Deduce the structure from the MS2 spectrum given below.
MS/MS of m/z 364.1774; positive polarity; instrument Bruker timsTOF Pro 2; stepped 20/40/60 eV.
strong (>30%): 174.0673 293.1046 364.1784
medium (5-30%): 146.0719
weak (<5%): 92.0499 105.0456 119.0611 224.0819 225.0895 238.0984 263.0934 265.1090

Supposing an [M+H]+ ion, M works out to 364.1774 - 1.0073 = 363.1701 Da.
For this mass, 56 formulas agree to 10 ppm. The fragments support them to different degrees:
C15H24F3N5S -0.9 ppm, 96%
C20H21N5O2 +1.6 ppm, 100%
C18H26N3O3P -2.9 ppm, 95%
C20H21N5O2 (+1.6 ppm, RDBE 13) gives the best fit to the product ions.
Can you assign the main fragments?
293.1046 C16H13N4O2+, loss of pyrrolidine (C4H9N)
265.1090 C15H13N4O+, loss of C5H9NO
263.0934 C15H11N4O+, loss of C5H11NO
174.0673 C9H8N3O+, loss of C11H14N2O
146.0719 C8H8N3+, loss of C12H14N2O2
119.0611 C7H7N2+, loss of C13H15N3O2
Formula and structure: C20H21N5O2; Cc1nn(C)c2ncc(C(=O)Nc3cccc(C(=O)N4CCCC4)c3)cc12
